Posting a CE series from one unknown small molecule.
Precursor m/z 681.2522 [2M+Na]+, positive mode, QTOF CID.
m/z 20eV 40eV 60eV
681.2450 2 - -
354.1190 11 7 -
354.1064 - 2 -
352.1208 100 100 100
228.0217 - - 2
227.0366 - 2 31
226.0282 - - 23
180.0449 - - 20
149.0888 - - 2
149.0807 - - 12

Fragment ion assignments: 352.1208 C16H19N5NaOS+, 227.0366 C9H8N4NaS+, 180.0449 C7H11NNaOS+
Which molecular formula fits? C16H19N5OS
Structural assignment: CC(C)N1CCC(Sc2nnc3n(C)c4ccccc4n23)C1=O
